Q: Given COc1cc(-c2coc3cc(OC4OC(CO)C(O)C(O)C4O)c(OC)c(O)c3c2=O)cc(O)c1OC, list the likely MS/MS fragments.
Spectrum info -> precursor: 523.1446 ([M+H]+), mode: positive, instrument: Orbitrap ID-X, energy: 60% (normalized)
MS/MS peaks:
178.0624 11
183.0286 9
258.0523 12
282.0526 20
285.0396 11
286.0475 33
299.0188 6
300.0635 9
301.0711 51
303.0502 46
310.0475 62
313.0347 37
314.0426 10
315.0503 6
328.0580 42
329.0656 9
331.0449 100
345.0605 13
346.0685 64
361.0918 74
